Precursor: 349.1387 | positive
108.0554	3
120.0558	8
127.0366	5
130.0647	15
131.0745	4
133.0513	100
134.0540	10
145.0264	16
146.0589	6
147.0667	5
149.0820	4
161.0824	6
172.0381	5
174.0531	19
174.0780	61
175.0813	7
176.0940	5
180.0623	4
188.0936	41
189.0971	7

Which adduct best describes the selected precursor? [M+H]+. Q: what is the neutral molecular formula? C16H15F3N6. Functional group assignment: aniline nitrogen, benzene ring, pyrazole, pyrimidine, trifluoromethyl. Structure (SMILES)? n1cnc(NC2CN(c3ccc(C(F)(F)F)cc3)C2)c2cnn(C)c12. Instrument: Bruker timsTOF Pro 2. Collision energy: 60 eV. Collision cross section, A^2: 172.8.
